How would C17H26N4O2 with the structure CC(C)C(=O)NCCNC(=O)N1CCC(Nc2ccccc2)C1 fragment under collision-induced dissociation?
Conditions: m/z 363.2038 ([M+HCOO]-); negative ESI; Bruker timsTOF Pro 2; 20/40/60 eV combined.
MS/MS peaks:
Peak	mz	Relative
1	317.198	1.00
2	155.082	0.60
3	161.108	0.12
4	159.092	0.10
5	92.051	0.02
